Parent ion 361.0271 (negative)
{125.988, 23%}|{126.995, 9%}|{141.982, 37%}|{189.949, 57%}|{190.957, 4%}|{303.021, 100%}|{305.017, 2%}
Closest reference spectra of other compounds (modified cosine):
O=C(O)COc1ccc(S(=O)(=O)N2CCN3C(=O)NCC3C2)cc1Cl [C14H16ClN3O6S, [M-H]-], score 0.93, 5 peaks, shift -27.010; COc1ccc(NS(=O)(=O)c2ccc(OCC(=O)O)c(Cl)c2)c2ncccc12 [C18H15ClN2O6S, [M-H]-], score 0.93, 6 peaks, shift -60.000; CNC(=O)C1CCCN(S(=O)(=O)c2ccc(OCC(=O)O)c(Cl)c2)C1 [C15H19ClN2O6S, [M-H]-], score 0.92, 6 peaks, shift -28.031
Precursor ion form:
[M-H]-
Monoisotopic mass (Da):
362.0339
Write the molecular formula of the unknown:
C13H15ClN2O6S
Main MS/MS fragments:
303.021 C11H12ClN2O4S-; 190.957 C6H4ClO3S-; 189.949 C6H3ClO3S-; 126.995 C6H4ClO-
What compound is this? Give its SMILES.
CC1CN(S(=O)(=O)c2ccc(OCC(=O)O)c(Cl)c2)CC(=O)N1
Instrument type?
Bruker timsTOF Pro 2
Collision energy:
40 eV
CCS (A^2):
168.5
